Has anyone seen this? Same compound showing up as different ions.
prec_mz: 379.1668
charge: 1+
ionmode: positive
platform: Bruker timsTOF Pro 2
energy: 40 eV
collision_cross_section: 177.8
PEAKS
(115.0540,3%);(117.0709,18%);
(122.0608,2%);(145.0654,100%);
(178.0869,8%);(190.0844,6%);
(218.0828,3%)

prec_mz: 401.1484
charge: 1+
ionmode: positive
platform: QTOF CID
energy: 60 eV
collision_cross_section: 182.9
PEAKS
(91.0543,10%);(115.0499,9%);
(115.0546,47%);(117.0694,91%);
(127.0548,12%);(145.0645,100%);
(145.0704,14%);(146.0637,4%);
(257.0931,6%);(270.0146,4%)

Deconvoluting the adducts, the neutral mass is 378.1595 from 379.1668 as [M+H]+, 378.1592 from 401.1484 as [M+Na]+.
formula: C22H22N2O4
fragments: from the [M+Na]+ precursor, 145.0645 C10H9O+; 127.0548 C10H7+; 117.0694 C9H9+; 115.0546 C9H7+; 91.0543 C7H7+
smiles: CC(NC(=O)COc1cccc(N2CCCC2=O)c1)c1cc2ccccc2o1
name: N-[1-(1-benzofuran-2-yl)ethyl]-2-[3-(2-oxopyrrolidin-1-yl)phenoxy]acetamide
